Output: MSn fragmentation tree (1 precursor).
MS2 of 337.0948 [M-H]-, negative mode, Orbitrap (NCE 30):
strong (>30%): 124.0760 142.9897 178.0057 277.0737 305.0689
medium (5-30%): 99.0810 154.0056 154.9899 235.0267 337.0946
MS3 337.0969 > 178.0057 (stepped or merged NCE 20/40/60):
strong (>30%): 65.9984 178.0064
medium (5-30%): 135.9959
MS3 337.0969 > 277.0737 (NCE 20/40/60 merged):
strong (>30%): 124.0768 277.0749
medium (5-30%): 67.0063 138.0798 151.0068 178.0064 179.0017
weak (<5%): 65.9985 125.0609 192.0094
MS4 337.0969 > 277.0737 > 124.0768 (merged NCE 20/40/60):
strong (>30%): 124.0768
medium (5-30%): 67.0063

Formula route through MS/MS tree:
C16H18ClN2O4- -(C7H13NO3)-> C9H5ClNO-
C16H18ClN2O4- -(C2H4O2)-> C14H14ClN2O2- -(C7H4ClNO)-> C7H10NO-
FORMULA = C16H19ClN2O4
SMILES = COC(=O)C1=NN(C(=O)c2cccc(Cl)c2)C(O)(C(C)(C)C)C1
